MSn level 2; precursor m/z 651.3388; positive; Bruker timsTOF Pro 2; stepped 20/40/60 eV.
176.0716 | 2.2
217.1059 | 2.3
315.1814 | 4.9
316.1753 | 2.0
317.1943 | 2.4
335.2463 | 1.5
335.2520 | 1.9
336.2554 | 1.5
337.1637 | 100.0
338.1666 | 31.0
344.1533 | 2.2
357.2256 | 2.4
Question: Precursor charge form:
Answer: [2M+Na]+
Question: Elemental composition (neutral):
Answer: C17H22N4O2
Question: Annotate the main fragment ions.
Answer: 337.1637 C17H22N4NaO2+
Question: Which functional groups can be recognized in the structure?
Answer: methoxy; urea; benzene ring; pyrazole
Question: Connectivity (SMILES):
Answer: COCCn1cc(NC(=O)NCC2(c3ccccc3)CC2)cn1
